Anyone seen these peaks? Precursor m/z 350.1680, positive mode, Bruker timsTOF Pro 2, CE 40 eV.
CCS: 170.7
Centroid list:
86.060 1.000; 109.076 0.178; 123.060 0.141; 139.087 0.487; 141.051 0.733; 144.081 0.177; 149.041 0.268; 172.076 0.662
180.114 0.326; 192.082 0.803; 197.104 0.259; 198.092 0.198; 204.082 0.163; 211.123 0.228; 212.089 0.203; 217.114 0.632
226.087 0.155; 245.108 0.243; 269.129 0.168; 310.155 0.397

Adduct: [M+H]+
Formula: C18H21F2N3O2
Smiles: Cc1n[nH]c(C)c1C1COCCN1C(=O)Cc1cccc(C(F)F)c1
